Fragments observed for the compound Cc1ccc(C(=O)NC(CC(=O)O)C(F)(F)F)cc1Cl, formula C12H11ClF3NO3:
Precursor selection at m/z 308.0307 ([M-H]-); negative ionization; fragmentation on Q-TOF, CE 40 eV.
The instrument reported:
68.995	7	CF3-
95.011	22	C3H2F3-
139.001	12	C4H2F3O2-
150.012	100
167.026	6	C9H8ClO-
167.030	4
168.023	43	C8H7ClNO-
176.027	16	C10H7ClN-
204.023	11	C11H7ClNO-
224.029	3
244.032	3
244.037	3
